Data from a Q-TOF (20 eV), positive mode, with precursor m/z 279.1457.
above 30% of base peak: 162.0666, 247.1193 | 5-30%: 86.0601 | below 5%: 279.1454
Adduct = [M+H]+
Formula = C13H18N4O3
Fragments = 247.1193 C12H15N4O2+; 162.0666 C8H8N3O+; 86.0601 C4H8NO+
Groups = methoxy, urea, morpholine
Smiles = COC1CN(C(=O)Nc2ccc(C3CC3)nn2)CCO1
Name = N-(6-cyclopropylpyridazin-3-yl)-2-methoxymorpholine-4-carboxamide
